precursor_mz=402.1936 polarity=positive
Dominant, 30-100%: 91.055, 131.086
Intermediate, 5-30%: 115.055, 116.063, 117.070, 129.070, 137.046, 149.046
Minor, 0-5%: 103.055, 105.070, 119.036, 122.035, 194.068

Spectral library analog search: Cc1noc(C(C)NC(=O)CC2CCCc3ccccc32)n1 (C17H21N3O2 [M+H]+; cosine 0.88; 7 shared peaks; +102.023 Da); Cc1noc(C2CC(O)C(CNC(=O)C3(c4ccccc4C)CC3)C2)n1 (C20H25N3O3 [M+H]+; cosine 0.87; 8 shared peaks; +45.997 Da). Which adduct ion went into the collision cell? [M+H]+. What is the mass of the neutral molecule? 401.1852. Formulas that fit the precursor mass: C23H23N5O2 (+2.9 ppm), C15H24F5N5O2 (+3.3 ppm), C15H28ClN9S (-3.4 ppm), C19H29ClFN3O3 (-4.5 ppm), C10H25ClF5N9 (+5.4 ppm); 83 CHNOPSFCl formulas within 10 ppm. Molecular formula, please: C23H23N5O2. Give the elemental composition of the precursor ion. C23H24N5O2+. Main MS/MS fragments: 149.046 C6H5N4O+, 131.086 C10H11+, 91.055 C7H7+. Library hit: N-(1,4-diphenylbutyl)-2-{4-oxo-1H,2H,4H-pyrazolo[3,4-d]pyrimidin-1-yl}acetamide. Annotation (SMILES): O=C(Cn1[nH]cc2c(=O)ncnc1-2)NC(CCCc1ccccc1)c1ccccc1. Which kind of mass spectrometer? Bruker timsTOF Pro 2. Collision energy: 60 eV. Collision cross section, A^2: 287.7.
